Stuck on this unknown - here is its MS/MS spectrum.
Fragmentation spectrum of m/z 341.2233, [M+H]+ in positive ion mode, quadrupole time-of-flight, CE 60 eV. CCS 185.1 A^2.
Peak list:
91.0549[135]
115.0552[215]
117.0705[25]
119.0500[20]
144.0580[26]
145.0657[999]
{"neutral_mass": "340.2151", "precursor_ion": "C21H29N2O2+", "fragments": "145.0657 C10H9O+; 115.0552 C9H7+; 91.0549 C7H7+", "formula": "C21H28N2O2", "rdbe": "9", "groups": "amide; secondary amine; benzene ring; piperidine; furan", "name": "1-cyclopropanecarbonyl-3-ethyl-N-[(5-methyl-1-benzofuran-2-yl)methyl]piperidin-4-amine", "smiles": "CCC1CN(C(=O)C2CC2)CCC1NCc1cc2cc(C)ccc2o1"}
